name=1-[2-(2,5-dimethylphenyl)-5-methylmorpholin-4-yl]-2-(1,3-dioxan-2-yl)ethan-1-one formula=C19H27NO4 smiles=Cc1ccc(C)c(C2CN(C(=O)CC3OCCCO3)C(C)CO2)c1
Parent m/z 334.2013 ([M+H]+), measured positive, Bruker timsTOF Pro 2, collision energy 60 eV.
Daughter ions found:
79.054;10
84.045;50 (C4H6NO+)
87.044;28 (C4H7O2+)
91.055;100 (C7H7+)
103.055;9 (C8H7+)
105.070;40 (C8H9+)
107.086;27 (C8H11+)
115.055;29 (C9H7+)
116.063;51 (C9H8+)
119.086;52 (C9H11+)
128.063;20 (C10H8+)
129.070;39 (C10H9+)
131.073;13 (C9H9N+)
131.086;69 (C10H11+)
133.089;9 (C9H11N+)
133.102;24 (C10H13+)
148.112;17 (C10H14N+)
156.081;56 (C11H10N+)
174.091;19 (C11H12NO+)
CCS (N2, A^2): 176.9
